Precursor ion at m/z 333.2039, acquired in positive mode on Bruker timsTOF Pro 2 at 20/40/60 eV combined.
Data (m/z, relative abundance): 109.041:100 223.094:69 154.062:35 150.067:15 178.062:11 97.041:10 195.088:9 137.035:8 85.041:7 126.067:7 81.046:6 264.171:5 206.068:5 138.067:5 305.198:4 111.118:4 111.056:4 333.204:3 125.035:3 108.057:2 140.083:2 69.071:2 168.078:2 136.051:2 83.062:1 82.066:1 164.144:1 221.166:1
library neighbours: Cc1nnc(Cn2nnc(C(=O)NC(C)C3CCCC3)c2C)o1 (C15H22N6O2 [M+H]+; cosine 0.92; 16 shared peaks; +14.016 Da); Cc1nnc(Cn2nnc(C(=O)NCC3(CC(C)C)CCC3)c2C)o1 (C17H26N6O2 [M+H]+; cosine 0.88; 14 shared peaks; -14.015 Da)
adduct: [M+H]+
formula: C16H24N6O2
smiles: Cc1nnc(Cn2nnc(C(=O)NC3CCCCCCC3)c2C)o1
